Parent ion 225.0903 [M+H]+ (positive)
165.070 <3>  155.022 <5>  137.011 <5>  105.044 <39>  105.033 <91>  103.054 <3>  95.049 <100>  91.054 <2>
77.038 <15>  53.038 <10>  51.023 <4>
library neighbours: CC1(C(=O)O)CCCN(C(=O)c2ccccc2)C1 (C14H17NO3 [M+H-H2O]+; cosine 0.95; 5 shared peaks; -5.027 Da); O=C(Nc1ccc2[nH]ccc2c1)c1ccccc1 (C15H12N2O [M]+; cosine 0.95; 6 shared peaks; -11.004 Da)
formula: C15H12O2
groups: ketone, phenol, benzene ring
smiles: O=C(C=Cc1ccccc1O)c1ccccc1
name: 2-Hydroxychalcone
instrument: Orbitrap ID-X
collision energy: 60% (normalized)
